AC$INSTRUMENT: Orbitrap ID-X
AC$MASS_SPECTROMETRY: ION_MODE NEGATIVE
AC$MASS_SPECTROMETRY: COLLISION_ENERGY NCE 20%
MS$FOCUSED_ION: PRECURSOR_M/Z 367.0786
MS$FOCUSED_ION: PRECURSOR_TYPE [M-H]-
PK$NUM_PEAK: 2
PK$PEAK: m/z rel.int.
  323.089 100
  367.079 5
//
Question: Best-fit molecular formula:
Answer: C16H20N2O4S2
Question: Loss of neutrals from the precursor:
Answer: CO2 (carbon dioxide) to 323.089
Question: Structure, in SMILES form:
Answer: Cc1sc(C(=O)O)cc1CN(C)C(C)c1ccc(S(N)(=O)=O)cc1
